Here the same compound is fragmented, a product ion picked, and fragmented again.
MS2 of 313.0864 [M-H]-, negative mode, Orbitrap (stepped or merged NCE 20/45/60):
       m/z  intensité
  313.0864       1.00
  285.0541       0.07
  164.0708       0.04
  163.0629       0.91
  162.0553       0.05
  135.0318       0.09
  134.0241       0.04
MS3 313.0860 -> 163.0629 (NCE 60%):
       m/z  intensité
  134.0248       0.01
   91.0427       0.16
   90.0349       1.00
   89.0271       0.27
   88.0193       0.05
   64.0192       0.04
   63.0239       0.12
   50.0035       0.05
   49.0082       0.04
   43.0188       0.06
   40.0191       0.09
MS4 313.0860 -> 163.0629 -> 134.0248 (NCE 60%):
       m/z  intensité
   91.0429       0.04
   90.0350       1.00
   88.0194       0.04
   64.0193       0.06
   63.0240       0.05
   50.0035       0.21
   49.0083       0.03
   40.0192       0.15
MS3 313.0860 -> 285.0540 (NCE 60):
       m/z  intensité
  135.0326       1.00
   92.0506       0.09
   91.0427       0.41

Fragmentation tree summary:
C13H17N2O5S- -(C4H8NO3S)-> C9H9NO2- -(C2H5)-> C7H4NO2-
C13H17N2O5S- -(C2H4)-> C11H13N2O5S-
Candidate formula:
C13H18N2O5S
Structure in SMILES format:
CCOC(=O)c1ccc(NS(=O)(=O)N2CCOCC2)cc1
